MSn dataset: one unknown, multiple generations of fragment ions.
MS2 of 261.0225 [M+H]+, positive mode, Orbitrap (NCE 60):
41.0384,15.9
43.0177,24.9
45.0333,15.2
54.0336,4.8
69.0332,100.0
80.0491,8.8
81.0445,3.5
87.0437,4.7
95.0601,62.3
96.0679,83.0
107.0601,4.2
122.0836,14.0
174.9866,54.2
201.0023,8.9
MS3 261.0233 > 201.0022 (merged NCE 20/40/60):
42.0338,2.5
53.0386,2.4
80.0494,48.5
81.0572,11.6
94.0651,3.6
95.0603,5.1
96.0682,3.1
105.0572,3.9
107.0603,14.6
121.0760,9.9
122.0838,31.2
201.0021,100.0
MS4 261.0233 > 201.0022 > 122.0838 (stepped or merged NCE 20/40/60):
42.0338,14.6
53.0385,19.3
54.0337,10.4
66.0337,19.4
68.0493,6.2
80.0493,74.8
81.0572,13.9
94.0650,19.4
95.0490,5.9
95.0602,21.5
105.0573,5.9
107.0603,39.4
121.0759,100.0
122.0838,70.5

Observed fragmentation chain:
C9H14BrN2O2+ -(C2H4O2)-> C7H10BrN2+ -(Br)-> C7H10N2+
Empirical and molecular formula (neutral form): C9H13BrN2O2. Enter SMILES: Cc1nn(C(C)CC(=O)O)c(C)c1Br.
